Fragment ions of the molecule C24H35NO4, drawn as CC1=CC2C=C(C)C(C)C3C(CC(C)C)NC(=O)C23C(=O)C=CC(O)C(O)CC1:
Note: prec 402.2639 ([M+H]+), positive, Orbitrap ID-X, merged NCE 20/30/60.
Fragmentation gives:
mz,intensity,formula
93.0697,97,
96.0442,294,C5H6NO+
105.0697,123,
119.0854,119,
138.0912,222,
166.0863,248,
179.1429,90,C12H19O+
206.1177,139,C12H16NO2+
300.1964,99,C19H26NO2+
366.2432,284,C24H32NO2+
384.2541,999,C24H34NO3+
402.2646,439,C24H36NO4+
